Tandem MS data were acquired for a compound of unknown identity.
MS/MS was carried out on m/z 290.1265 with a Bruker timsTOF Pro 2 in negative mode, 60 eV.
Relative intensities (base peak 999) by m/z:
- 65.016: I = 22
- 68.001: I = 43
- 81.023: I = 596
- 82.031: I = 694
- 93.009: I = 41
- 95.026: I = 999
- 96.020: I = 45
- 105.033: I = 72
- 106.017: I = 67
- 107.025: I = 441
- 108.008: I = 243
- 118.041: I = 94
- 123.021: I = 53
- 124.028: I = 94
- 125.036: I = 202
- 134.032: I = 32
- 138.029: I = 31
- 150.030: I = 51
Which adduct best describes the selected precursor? [M-H]-. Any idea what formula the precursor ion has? C13H16N5O3-. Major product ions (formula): 150.030 C6H4N3O2-; 125.036 C5H5N2O2-; 123.021 C5H3N2O2-; 118.041 C6H4N3-; 108.008 C5H2NO2-; 107.025 C5H3N2O-; 95.026 C4H3N2O-; 82.031 C4H4NO-. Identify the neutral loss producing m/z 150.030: C7H12N2O. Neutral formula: C13H17N5O3. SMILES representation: CC(C)CCc1noc(Cn2nc(C(N)=O)ccc2=O)n1. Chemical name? 1-{[3-(3-methylbutyl)-1,2,4-oxadiazol-5-yl]methyl}-6-oxo-1,6-dihydropyridazine-3-carboxamide.
